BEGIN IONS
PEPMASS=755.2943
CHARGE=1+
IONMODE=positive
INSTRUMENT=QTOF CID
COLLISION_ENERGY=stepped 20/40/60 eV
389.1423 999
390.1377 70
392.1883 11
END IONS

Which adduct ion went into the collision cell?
[2M+Na]+
State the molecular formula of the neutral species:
C20H22N4OS
